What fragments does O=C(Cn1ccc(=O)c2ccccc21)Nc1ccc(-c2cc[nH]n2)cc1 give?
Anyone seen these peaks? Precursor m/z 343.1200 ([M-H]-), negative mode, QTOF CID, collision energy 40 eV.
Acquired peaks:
peak 184.049 I=999; peak 158.064 I=596; peak 157.053 I=114; peak 144.046 I=983 C9H6NO-; peak 128.050 I=165 C9H6N-; peak 102.035 I=53 C7H4N-
Collision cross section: 189.1
